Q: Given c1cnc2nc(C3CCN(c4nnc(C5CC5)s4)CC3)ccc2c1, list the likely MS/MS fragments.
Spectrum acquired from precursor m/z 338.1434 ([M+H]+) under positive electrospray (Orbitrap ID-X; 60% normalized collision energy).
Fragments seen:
strong (>30%): 197.107 [C13H13N2+]
medium (5-30%): 168.068 [C11H8N2+] 169.076 [C11H9N2+] 171.092 [C11H11N2+] 181.076 [C12H9N2+] 182.084 [C12H10N2+] 195.092 [C13H11N2+]
weak (<5%): 131.060 [C8H7N2+] 157.076 [C10H9N2+] 180.080 [C13H10N+] 183.091 [C12H11N2+] 239.130
